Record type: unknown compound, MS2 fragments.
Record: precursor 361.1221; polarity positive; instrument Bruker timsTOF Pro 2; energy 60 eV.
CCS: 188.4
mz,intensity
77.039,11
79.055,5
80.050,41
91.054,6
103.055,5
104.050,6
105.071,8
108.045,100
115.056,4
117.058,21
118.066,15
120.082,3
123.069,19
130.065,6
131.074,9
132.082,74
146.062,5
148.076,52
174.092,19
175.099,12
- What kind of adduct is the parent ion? [M+H]+
- MONOISOTOPIC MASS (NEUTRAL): 360.1144
- The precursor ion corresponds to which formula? C18H21N2O4S+
- Determine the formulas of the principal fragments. 148.076 C9H10NO+, 132.082 C9H10N+, 117.058 C8H7N+, 108.045 C6H6NO+, 80.050 C5H6N+
- Peak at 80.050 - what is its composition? C5H6N+
- Assign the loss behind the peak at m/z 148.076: C9H11NO3S
- Class-specific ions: 91.054 = benzyl/tropylium; 77.039 = phenyl
- Composition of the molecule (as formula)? C18H20N2O4S
- Unsaturation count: 10
- Which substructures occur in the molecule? amide; methoxy; aniline nitrogen; sulfonamide; benzene ring
- Any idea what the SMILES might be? COc1ccccc1NS(=O)(=O)c1ccc2c(c1)CCCN2C(C)=O
